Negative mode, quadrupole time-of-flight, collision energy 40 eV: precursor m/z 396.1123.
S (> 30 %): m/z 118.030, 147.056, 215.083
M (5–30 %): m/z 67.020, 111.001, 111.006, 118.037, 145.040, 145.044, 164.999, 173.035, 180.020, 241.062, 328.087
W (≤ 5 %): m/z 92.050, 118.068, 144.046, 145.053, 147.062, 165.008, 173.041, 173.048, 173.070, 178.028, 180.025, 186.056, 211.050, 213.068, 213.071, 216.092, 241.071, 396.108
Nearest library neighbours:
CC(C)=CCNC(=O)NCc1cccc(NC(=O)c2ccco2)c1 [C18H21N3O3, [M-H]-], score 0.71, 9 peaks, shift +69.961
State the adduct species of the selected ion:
[M-H]-
Provide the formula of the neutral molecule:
C21H20ClN3O3
Notes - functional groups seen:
amide; urea; benzene ring; furan; aryl chloride
Compound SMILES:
CC(NC(=O)NCc1cccc(NC(=O)c2ccco2)c1)c1ccc(Cl)cc1
